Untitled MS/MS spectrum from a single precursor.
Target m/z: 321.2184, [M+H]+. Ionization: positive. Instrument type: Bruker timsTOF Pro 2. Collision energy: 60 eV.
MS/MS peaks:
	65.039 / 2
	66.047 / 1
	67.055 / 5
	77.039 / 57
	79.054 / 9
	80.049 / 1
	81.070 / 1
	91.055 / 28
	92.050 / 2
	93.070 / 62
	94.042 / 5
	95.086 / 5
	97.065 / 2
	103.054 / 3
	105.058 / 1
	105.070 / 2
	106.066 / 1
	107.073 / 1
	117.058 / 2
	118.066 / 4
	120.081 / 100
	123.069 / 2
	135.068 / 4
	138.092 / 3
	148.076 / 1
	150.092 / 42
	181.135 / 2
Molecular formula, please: C18H28N2O3
Enter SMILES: COc1c(C)cnc(CN(C)C(=O)CCC2CCOCC2)c1C
